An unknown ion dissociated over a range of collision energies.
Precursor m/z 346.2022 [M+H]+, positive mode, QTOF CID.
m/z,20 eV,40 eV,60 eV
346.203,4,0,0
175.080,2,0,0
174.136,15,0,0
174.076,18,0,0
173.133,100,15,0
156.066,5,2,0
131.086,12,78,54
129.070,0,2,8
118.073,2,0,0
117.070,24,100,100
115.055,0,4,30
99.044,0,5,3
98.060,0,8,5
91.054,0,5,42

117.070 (C9H9+) becomes the base peak at high energy, while 173.133 (C13H17+) holds that role at low energy.
FRAGMENTS: 174.076 C7H12NO4+; 173.133 C13H17+; 131.086 C10H11+; 117.070 C9H9+; 115.055 C9H7+; 91.054 C7H7+
FORMULA: C20H27NO4
SMILES: CC1(C)CCc2ccccc2C(NC(=O)C2(C(=O)O)CCOCC2)C1
NAME: 4-({7,7-dimethyl-6,7,8,9-tetrahydro-5H-benzo[7]annulen-5-yl}carbamoyl)oxane-4-carboxylic acid
